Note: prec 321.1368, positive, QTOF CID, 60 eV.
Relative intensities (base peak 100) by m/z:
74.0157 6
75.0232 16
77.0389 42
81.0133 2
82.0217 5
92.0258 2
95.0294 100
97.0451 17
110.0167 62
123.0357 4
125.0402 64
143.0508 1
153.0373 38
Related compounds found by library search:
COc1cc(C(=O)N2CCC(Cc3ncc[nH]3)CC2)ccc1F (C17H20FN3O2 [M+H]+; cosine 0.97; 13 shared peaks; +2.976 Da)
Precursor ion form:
[M+H]+
Monoisotopic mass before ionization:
320.1285
Formula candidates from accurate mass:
C15H17FN4O3 (+3.3 ppm), C10H17F5N4O2 (+7.4 ppm), C13H25N2O3PS (-8.8 ppm), C14H25ClN2O2S (-9.4 ppm); 49 CHNOPSFCl formulas within 10 ppm
What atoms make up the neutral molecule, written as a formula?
C15H17FN4O3
Any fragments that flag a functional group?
77.0389 = phenyl
Molecular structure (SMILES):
COc1cc(C(=O)N2CCC(O)(Cn3ccnn3)C2)ccc1F
Identified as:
1-(4-fluoro-3-methoxybenzoyl)-3-[(1H-1,2,3-triazol-1-yl)methyl]pyrrolidin-3-ol
